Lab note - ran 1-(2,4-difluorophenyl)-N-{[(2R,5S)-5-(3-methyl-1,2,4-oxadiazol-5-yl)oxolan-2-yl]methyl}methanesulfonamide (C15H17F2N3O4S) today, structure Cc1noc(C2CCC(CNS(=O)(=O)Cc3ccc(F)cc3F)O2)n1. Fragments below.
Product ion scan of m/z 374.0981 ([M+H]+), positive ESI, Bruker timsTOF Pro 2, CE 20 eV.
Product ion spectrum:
**minor (≤ 5 %)** 226.105
**intermediate (5–30 %)** 374.098 [C15H18F2N3O4S+]; 290.131
**dominant (> 30 %)** 310.137; 127.036 [C7H5F2+]
